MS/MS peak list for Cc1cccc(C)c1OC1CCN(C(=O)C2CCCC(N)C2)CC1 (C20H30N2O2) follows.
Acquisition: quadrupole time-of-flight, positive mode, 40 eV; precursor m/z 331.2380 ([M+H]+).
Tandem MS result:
79.054 (4, C6H7+), 81.070 (21, C6H9+), 83.086 (14, C6H11+), 84.081 (100, C5H10N+), 98.096 (8, C6H12N+), 105.070 (3, C8H9+), 108.081 (3, C7H10N+), 109.064 (3, C7H9O+), 110.060 (2, C6H8NO+), 126.092 (47, C7H12NO+), 188.143 (2, C13H18N+), 192.139 (2, C12H18NO+), 206.155 (13, C13H20NO+)
